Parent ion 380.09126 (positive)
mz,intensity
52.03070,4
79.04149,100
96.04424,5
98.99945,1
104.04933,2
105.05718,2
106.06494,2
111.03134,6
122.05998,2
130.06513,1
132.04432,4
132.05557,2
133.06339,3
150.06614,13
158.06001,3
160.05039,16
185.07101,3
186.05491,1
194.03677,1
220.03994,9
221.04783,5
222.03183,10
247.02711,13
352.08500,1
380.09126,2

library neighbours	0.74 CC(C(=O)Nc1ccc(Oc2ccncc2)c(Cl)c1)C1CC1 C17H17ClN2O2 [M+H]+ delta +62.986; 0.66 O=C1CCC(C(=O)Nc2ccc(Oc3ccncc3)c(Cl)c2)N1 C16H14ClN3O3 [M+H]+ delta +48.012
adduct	[M+H]+
neutral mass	379.0836
formula	C19H14ClN5O2
fragments	247.02711 C12H8ClN2O2+, 221.04783 C11H10ClN2O+, 185.07101 C11H9N2O+, 160.05039 C8H6N3O+, 133.06339 C7H7N3+, 96.04424 C5H6NO+, 79.04149 C5H5N+
smiles	Cc1[nH]nc2ncc(C(=O)Nc3ccc(Oc4ccncc4)c(Cl)c3)cc12
instrument	Orbitrap ID-X
collision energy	NCE 60
